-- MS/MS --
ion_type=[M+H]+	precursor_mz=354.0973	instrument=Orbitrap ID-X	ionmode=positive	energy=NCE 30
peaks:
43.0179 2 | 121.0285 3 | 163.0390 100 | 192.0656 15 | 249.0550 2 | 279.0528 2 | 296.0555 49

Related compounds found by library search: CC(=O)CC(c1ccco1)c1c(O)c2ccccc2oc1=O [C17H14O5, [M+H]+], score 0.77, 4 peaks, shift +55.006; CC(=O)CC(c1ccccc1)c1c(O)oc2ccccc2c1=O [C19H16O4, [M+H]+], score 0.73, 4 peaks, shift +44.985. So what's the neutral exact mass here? 353.0899. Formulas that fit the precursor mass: C19H15NO6 (+0.2 ppm), C12H20F5NOS2 (-1.8 ppm), C20H11N5O2 (-3.5 ppm); 48 CHNOPSFCl formulas within 5 ppm. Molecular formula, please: C19H15NO6. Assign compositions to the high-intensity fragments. 296.0555 C16H10NO5+, 192.0656 C10H10NO3+, 163.0390 C9H7O3+. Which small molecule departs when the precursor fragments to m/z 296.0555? C3H6O. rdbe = 13. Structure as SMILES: CC(=O)CC(c1ccc([N+](=O)[O-])cc1)c1c(O)c2ccccc2oc1=O. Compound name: Acenocoumarol.
